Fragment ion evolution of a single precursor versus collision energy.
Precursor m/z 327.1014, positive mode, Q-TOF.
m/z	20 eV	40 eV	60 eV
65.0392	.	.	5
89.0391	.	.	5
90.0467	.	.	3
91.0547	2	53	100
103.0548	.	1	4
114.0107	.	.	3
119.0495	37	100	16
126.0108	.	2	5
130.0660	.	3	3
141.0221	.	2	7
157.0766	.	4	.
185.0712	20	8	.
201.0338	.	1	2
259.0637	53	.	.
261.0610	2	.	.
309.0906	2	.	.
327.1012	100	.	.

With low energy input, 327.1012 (C17H16ClN4O+) is the prominent product ion; with high energy input, 91.0547 (C7H7+) is.
What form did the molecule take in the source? [M+H]+. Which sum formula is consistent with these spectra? C17H15ClN4O. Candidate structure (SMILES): O=C(NCc1ccc(Cl)cn1)c1cccc(Cn2ccnc2)c1.
